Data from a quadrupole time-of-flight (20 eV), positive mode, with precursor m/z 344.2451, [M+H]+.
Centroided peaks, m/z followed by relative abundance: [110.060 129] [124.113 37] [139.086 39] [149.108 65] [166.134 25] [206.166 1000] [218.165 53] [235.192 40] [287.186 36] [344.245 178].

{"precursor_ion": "C19H30N5O+", "fragments": "235.192 C13H23N4+; 218.165 C13H20N3+; 206.166 C12H20N3+; 149.108 C9H13N2+; 110.060 C6H8NO+", "formula": "C19H29N5O", "groups": "secondary amine, tertiary amine, piperidine, pyrazole", "smiles": "Cc1noc(C)c1CNCC1CCCN(C2CC2)C1c1ccnn1C"}
